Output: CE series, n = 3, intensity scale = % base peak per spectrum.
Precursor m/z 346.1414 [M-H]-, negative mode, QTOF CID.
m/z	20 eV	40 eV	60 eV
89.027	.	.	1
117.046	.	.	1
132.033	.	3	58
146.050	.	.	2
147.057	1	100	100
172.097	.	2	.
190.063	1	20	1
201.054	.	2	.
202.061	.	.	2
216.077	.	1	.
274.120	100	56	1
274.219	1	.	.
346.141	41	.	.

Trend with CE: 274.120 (C14H16N3O3-) dominant early, 147.057 (C8H7N2O-) dominant late.
FORMULA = C17H21N3O5
SMILES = Cn1c(=O)[nH]c2ccc(C(=O)N(CCC(=O)O)CC3CCCO3)cc21
